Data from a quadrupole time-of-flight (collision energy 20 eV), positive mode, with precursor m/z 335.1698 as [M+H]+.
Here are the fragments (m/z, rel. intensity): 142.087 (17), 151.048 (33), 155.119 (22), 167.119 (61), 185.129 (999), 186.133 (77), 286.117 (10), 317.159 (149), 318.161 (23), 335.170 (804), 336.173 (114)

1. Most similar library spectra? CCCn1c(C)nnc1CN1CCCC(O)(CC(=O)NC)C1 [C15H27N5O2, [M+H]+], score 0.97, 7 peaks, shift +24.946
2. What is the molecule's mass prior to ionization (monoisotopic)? 334.1617
3. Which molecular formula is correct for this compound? C14H21F3N4O2
4. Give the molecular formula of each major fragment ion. 317.159 C14H20F3N4O+; 185.129 C9H17N2O2+; 151.048 C5H6F3N2+
5. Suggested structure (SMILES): CNC(=O)CC1(O)CCCN(Cc2nccn2CC(F)(F)F)C1
